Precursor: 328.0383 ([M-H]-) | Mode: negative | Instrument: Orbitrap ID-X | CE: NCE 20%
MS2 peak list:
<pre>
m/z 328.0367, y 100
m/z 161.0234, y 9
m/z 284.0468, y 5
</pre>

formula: C17H12ClNO4
smiles: Cc1ccc(Cl)cc1NC(=O)c1cc2ccc(O)cc2oc1=O
